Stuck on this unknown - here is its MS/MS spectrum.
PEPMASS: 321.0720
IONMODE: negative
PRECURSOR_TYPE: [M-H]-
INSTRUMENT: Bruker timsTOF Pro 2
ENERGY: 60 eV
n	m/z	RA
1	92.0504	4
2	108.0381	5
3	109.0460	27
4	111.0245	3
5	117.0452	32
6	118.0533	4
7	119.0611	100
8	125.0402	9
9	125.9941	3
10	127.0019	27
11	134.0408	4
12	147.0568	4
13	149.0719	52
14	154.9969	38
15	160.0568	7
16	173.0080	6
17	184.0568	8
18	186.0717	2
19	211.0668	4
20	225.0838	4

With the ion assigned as [M-H]-, the free molecule has mass 321.0720 + 1.0073 = 322.0793.
86 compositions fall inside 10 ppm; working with C15H15FN2O3S (+1.7 ppm; RDBE 9).
Assign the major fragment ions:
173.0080 C7H6FO2S-, loss of C8H8N2O
154.9969 C7H4FOS-, loss of C8H10N2O2
149.0719 C8H9N2O-, loss of C7H5FO2S
127.0019 C6H4FS-, loss of C9H10N2O3
119.0611 C7H7N2-, loss of C8H7FO3S
117.0452 C7H5N2-, loss of C8H9FO3S
109.0460 C7H6F-, loss of C8H8N2O3S
Substructure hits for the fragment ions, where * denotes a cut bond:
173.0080 *S(=O)(=O)c1cc(F)ccc1C
149.0719 *Nc1cnc2c(c1)COCC2
109.0460 *c1cc(F)ccc1C
The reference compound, C1COCc2cc(NS(=O)(=O)c3cc(F)ccc3C)cnc21, has the formula C15H15FN2O3S.
